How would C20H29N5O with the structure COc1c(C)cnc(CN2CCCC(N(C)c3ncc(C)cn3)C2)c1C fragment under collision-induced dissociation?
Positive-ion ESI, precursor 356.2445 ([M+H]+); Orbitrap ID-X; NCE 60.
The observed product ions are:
# s over 30%
120.0807 [C8H10N+] 150.0912 [C9H12NO+] 164.1070 [C10H14NO+] 233.1648 [C14H21N2O+]
# m 5 to 30%
82.0651 [C5H8N+] 84.0806 [C5H10N+] 93.0698 96.0807 [C6H10N+] 136.0757 [C8H10NO+] 138.0913 [C8H12NO+] 148.0755 [C9H10NO+] 152.1069 [C9H14NO+] 168.1019 179.1179 [C10H15N2O+] 231.1493 [C14H19N2O+]
# w up to 5%
151.0991 [C9H13NO+]
